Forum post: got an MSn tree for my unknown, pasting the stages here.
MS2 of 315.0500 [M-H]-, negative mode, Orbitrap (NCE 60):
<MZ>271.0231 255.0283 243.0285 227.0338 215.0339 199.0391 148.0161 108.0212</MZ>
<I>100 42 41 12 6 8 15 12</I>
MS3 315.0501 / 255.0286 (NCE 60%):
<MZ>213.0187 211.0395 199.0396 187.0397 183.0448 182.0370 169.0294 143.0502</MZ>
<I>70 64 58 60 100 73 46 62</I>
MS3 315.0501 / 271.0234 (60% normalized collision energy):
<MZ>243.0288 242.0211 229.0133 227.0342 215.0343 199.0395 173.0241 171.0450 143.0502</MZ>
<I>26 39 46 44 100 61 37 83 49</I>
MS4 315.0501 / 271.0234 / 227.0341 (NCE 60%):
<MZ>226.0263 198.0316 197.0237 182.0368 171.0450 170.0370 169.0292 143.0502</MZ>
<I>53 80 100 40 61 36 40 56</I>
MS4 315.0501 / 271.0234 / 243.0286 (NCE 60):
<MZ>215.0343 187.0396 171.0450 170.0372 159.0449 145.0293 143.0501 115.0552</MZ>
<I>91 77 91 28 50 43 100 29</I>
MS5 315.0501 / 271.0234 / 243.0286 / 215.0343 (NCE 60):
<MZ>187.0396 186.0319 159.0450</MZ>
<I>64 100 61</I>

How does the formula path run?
C16H11O7-, minus C2H4O2 gives C14H7O5-
C16H11O7-, minus C2H4O gives C14H7O6-, minus CO2 gives C13H7O4-
C16H11O7-, minus C2H4O gives C14H7O6-, minus CO gives C13H7O5-, minus CO gives C12H7O4-
1. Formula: C16H12O7
2. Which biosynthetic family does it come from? Shikimates and Phenylpropanoids; Flavonoids
3. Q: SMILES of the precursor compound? c1c(O)cc(O)c2c(=O)c(OC)c(-c3ccc(O)c(O)c3)oc12
4. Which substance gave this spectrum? 3-O-Methylquercetin
